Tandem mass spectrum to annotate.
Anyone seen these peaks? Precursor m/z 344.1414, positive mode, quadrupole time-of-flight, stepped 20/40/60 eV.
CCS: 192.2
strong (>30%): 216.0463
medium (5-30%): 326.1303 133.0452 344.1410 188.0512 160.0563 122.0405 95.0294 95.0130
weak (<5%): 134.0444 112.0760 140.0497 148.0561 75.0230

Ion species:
[M+H]+
Provide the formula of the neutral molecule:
C18H18FN3O3
Best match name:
6-(4-fluorophenoxy)-N-{[(2R)-6-oxopiperidin-2-yl]methyl}pyridine-3-carboxamide
Suggested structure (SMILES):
O=C1CCCC(CNC(=O)c2ccc(Oc3ccc(F)cc3)nc2)N1
